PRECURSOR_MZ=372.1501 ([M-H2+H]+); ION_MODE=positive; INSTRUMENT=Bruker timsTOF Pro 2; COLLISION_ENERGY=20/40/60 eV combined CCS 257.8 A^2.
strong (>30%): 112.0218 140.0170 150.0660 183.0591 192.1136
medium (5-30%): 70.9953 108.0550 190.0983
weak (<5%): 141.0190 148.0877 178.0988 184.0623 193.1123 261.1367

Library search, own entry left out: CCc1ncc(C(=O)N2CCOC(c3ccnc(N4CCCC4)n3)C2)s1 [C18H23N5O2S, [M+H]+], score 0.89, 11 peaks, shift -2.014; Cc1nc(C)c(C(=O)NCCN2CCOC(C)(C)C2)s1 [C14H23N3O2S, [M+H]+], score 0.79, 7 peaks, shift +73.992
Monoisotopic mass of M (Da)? 373.1572
Proposed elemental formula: C18H23N5O2S
Can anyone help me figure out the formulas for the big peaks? 192.1136 C10H14N3O+; 190.0983 C10H12N3O+; 183.0591 C8H11N2OS+; 150.0660 C7H8N3O+; 140.0170 C6H6NOS+; 112.0218 C5H6NS+; 108.0550 C5H6N3+
Give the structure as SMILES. c1(C)nc(C)c(C(=O)N2CCOC(c3ccnc(N4CCCC4)n3)C2)s1
